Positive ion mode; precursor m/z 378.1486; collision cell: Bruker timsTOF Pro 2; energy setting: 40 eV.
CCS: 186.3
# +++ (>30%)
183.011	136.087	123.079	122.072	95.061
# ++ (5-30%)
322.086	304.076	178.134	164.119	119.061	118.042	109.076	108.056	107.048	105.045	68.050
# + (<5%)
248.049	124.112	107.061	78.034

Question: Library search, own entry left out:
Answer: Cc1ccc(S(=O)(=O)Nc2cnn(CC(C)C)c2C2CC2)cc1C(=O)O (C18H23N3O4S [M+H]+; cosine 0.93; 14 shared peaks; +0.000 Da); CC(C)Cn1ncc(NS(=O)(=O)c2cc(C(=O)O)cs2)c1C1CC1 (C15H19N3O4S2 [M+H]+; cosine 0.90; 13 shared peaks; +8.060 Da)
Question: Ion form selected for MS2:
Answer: [M+H]+
Question: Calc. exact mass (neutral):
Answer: 377.1409
Question: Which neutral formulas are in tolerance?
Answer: C18H23N3O4S (+1.1 ppm), C10H27N5O6S2 (+2.8 ppm), C16H26ClFN3O2P (-5.8 ppm), C18H23F4NOS (-6.2 ppm); 99 CHNOPSFCl formulas within 10 ppm
Question: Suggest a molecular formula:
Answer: C18H23N3O4S
Question: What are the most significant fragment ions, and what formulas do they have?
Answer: 183.011 C8H7O3S+; 178.134 C10H16N3+; 136.087 C7H10N3+; 122.072 C6H8N3+; 105.045 C6H5N2+
Question: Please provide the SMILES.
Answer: Cc1ccc(C(=O)O)cc1S(=O)(=O)Nc1cnn(CC(C)C)c1C1CC1
Question: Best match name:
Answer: 3-{[5-cyclopropyl-1-(2-methylpropyl)-1H-pyrazol-4-yl]sulfamoyl}-4-methylbenzoic acid
